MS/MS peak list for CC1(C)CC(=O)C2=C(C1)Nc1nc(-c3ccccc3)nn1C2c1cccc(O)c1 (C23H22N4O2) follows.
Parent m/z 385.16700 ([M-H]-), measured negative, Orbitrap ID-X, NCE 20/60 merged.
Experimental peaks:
	385.16710  100
	357.16164  11
	291.12533  10
	279.11395  17
	254.11863  14
	188.08266  15
	159.06734  27
	93.03429  22
